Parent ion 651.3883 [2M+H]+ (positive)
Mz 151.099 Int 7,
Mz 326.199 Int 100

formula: C18H23N5O
smiles: Cc1nnc2n1CC(C(=O)N(C)C1Cc3ccccc3C1)N(C)C2
instrument: Bruker timsTOF Pro 2
collision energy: 40 eV
ccs: 273.5
